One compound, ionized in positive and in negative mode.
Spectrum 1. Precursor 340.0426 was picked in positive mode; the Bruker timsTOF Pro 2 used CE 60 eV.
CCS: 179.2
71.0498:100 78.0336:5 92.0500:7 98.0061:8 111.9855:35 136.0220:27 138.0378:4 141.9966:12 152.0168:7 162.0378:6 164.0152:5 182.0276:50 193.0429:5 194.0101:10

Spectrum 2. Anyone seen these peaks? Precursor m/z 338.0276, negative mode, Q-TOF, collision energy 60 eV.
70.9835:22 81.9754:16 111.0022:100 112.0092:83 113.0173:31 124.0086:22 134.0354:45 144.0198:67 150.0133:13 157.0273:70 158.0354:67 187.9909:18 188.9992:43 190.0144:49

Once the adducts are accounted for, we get 339.0353 from 340.0426 as [M+H]+; 339.0349 from 338.0276 as [M-H]-.
1. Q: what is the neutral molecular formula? C13H13N3O4S2
2. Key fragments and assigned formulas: from the [M-H]- precursor, 113.0173 C4H5N2S-, 111.0022 C4H3N2S-, 81.9754 C3NS-
3. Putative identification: 2-({[2-(oxolan-2-yl)-1,3-thiazol-4-yl]formamido}methyl)-1,3-thiazole-4-carboxylic acid
4. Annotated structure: O=C(O)c1csc(CNC(=O)c2csc(C3CCCO3)n2)n1
